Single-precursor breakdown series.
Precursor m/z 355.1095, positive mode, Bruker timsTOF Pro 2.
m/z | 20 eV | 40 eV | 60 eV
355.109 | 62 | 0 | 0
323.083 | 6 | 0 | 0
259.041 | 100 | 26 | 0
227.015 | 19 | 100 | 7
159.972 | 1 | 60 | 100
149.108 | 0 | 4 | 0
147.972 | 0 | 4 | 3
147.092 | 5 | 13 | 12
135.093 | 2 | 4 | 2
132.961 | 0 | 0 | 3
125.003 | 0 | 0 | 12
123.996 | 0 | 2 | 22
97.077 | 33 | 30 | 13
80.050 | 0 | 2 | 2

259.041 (C11H13Cl2N2O+) rules the low-energy spectrum, and 159.972 (C6H4Cl2N+) rules the high-energy one.
Adduct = [M+H]+
Formula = C16H20Cl2N4O
Smiles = COC1CC(c2nc(C)c(C)[nH]2)N(Cc2ncc(Cl)cc2Cl)C1
